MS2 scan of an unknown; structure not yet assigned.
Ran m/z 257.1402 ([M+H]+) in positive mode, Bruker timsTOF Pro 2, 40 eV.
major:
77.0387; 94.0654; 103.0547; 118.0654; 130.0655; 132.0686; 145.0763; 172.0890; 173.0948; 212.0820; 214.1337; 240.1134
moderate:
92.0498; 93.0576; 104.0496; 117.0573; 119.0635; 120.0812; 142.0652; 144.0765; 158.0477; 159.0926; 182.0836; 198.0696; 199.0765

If [M+H]+ is correct, the neutral compound is 257.1402 - 1.0073 = 256.1329 Da.
14 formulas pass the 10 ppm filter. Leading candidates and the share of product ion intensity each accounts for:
C14H16N4O +2.0 ppm, 93%
C11H17FN4O2 -2.5 ppm, 74%
C12H21N2O2P -4.5 ppm, 71%
C13H21ClN2O -5.1 ppm, 41%
C7H13FN10 +8.0 ppm, 81%
Checked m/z 214.1337 again - fits C13H16N3+ under C14H16N4O, nothing fits under C7H13FN10.
C14H16N4O is favoured by the fragmentation data (+2.0 ppm; RDBE 9).
What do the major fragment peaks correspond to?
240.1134 C14H14N3O+, loss of ammonia (H3N)
214.1337 C13H16N3+, loss of isocyanic acid (CHNO)
212.0820 C12H10N3O+, loss of C2H7N
182.0836 C12H10N2+, loss of C2H7N2O
172.0890 C10H10N3+, loss of C4H7NO
159.0926 C10H11N2+, loss of C4H6N2O
142.0652 C10H8N+, loss of C4H9N3O
104.0496 C7H6N+, loss of C7H11N3O
77.0387 C6H5+, loss of C8H12N4O; phenyl
Substructure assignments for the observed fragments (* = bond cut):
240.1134 *C(=O)Nc1c(C)c(C2CC2)nn1-c1ccccc1
214.1337 *Nc1c(C)c(C2CC2)nn1-c1ccccc1
182.0836 *c1c(C2CC2)nn(-c2ccccc2)c1*
172.0890 *Nc1c(C)c(*)nn1-c1ccccc1
Everything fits (3-cyclopropyl-4-methyl-1-phenyl-1H-pyrazol-5-yl)urea, C14H16N4O, SMILES Cc1c(C2CC2)nn(-c2ccccc2)c1NC(N)=O.
